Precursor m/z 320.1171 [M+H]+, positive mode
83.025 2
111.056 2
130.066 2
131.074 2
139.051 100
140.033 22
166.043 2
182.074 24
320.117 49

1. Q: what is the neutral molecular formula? C16H18ClN3O2
2. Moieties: amide; benzene ring; aryl chloride
3. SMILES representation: CC1(C)CN(C(=O)CCc2nc(C)no2)c2cccc(Cl)c21
4. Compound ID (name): 1-(4-chloro-3,3-dimethyl-2,3-dihydro-1H-indol-1-yl)-3-(3-methyl-1,2,4-oxadiazol-5-yl)propan-1-one
5. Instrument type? Bruker timsTOF Pro 2
6. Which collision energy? stepped 20/40/60 eV
7. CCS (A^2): 174.9
